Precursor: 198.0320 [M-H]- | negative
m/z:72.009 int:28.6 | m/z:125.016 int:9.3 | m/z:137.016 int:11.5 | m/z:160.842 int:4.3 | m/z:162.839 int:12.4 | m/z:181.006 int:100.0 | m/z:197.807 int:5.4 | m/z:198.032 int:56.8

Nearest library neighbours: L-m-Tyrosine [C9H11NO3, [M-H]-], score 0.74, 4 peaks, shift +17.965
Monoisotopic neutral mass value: 199.0400
Chemical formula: C9H10ClNO2
Formula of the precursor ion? C9H9ClNO2-
What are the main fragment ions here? 181.006 C9H6ClO2-, 137.016 C8H6Cl-, 125.016 C7H6Cl-, 72.009 C2H2NO2-
Can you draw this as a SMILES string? NC(Cc1ccc(Cl)cc1)C(=O)O
Identified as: Fenclonine
Instrument: Orbitrap ID-X, MSn scans merged into one pseudo-MS2
Energy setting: stepped or merged NCE 20/30/40/60
